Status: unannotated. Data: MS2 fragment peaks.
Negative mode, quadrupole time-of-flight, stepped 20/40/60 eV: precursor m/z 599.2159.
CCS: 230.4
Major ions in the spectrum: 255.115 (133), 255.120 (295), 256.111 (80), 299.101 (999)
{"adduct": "[2M-H]-", "formula": "C16H16N2O4", "name": "1-[3-(1,3-oxazol-5-yl)benzoyl]piperidine-2-carboxylic acid", "smiles": "O=C(O)C1CCCCN1C(=O)c1cccc(-c2cnco2)c1"}
